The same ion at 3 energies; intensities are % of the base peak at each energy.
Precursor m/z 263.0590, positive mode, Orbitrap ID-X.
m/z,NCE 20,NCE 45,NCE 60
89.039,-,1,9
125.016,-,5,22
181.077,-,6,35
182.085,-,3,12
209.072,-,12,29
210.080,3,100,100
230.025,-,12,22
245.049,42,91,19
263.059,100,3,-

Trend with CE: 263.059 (C13H12ClN2O2+) dominant early, 210.080 (C13H10N2O+) dominant late.
adduct	[M+H]+
fragments	245.049 C13H10ClN2O+, 230.025 C12H7ClN2O+, 210.080 C13H10N2O+, 209.072 C13H9N2O+, 182.085 C12H10N2+, 181.077 C12H9N2+, 125.016 C7H6Cl+
formula	C13H11ClN2O2
name	Clonixin
smiles	n1cccc(C(=O)O)c1Nc1cccc(Cl)c1C
